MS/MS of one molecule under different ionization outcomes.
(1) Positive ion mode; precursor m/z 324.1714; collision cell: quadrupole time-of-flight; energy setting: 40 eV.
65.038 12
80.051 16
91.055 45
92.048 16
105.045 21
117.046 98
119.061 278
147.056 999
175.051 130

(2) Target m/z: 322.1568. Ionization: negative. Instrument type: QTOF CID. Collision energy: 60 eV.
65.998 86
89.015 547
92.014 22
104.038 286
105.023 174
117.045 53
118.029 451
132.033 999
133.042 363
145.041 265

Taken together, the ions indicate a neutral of 323.1641 from 324.1714 as [M+H]+; 323.1641 from 322.1568 as [M-H]-.
FORMULA	C19H21N3O2
FRAGMENTS	from the [M-H]- precursor, 133.042 C7H5N2O-; 132.033 C7H4N2O-; 118.029 C7H4NO-; 104.038 C6H4N2-; 89.015 C5HN2-
NAME	2-(3-cyano-4-methyl-2-oxo-1,2-dihydropyridin-1-yl)-N-(2-methyl-2-phenylpropyl)acetamide
SMILES	Cc1ccn(CC(=O)NCC(C)(C)c2ccccc2)c(=O)c1C#N
